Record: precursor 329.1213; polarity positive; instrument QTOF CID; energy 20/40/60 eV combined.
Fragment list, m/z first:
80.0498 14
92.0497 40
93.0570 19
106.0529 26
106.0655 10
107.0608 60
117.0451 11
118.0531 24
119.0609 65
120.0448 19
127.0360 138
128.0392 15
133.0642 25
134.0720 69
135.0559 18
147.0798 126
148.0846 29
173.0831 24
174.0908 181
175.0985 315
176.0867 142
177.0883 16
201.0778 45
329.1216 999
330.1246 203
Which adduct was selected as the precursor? [M+H]+. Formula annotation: C17H14F2N4O. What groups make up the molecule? amide; benzene ring; aryl fluoride. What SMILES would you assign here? Cc1n[nH]c(-c2ccc(NC(=O)Cc3ccc(F)c(F)c3)cc2)n1.
